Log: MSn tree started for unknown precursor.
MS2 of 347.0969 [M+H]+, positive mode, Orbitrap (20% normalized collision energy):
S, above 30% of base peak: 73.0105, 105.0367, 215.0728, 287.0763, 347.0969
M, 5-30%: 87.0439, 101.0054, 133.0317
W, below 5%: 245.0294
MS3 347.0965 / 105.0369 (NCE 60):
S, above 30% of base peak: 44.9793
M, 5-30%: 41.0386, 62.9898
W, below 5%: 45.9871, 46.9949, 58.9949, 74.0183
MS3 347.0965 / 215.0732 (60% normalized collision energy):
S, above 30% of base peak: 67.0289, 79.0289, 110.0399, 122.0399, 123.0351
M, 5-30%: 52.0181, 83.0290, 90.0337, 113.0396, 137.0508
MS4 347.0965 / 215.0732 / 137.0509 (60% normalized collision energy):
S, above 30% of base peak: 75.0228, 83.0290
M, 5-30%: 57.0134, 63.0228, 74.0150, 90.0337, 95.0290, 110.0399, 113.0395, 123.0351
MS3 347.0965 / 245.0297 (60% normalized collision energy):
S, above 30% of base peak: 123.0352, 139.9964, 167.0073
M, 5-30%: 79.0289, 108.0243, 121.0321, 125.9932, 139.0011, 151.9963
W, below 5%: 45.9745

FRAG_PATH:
C16H16FN4O2S+, minus C12H7FN4O gives C4H9OS+
C16H16FN4O2S+, minus C5H8O2S gives C11H8FN4+
C16H16FN4O2S+, minus C5H10O2 gives C11H6FN4S+
Q: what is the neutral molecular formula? C16H15FN4O2S
Structure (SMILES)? CCC(Sc1ccc2nnc(-c3cccc(F)c3)n2n1)C(=O)OC
